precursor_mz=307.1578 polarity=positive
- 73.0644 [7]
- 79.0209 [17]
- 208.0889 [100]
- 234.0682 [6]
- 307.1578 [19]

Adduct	[M+H-H2O]+
Neutral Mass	324.1605
Candidate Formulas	C17H25ClN2O2 (+2.0 ppm), C15H21F5N2 (-4.3 ppm), C13H23F3N4S (+4.7 ppm); 16 CHNOPSFCl formulas within 5 ppm
Formula	C17H25ClN2O2
Precursor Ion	C17H24ClN2O+
Groups	alcohol; urea; benzene ring; piperidine; aryl chloride
Smiles	CC(C)CNC(=O)N1CCC(C(O)c2ccc(Cl)cc2)CC1
Instrument	Orbitrap ID-X
Collision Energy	20% (normalized)
